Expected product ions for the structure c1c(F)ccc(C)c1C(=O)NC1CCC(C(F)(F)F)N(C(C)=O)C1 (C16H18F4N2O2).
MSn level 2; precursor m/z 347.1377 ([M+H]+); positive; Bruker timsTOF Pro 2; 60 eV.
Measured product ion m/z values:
<peaks>
69.034   4 "C4H5O+"
70.064   11 "C4H8N+"
83.029   12
89.037   4 "C7H5+"
98.019   5
98.061   24 "C5H8NO+"
107.086   3
109.045   100 "C7H6F+"
122.073   4
129.058   6 "C6H8FNO+"
137.040   30 "C8H6FO+"
137.052   6
147.119   3
152.069   6 "C6H9F3N+"
165.069   5
</peaks>
CCS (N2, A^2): 185.7
